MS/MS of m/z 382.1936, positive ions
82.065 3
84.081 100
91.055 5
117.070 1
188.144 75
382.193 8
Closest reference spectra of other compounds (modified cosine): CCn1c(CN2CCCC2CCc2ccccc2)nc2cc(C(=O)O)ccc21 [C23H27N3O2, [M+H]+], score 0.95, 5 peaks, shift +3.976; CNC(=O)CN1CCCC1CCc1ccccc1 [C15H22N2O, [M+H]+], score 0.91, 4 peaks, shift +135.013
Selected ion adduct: [M+H]+
State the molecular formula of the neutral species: C22H24FN3O2
Fragment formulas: 91.055 C7H7+, 84.081 C5H10N+, 82.065 C5H8N+
Informative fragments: 91.055 = benzyl/tropylium
Double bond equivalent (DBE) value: 12
Q: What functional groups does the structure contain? tertiary amine; benzene ring; pyrrolidine; aryl fluoride
Tentative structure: Fc1ccc(OCc2noc(CN3CCCC3CCc3ccccc3)n2)cc1
MS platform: Bruker timsTOF Pro 2
Collision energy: 20/40/60 eV combined
CCS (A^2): 185.6
